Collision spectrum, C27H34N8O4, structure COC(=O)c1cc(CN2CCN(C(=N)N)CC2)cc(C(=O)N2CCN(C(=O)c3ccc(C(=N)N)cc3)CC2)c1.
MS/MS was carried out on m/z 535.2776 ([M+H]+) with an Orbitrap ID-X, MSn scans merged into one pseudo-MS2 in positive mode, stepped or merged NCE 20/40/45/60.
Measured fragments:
strong (>30%): 177.0548 119.0491 91.0542 147.0552 65.0386
medium (5-30%): 102.0338 121.0647 119.0603
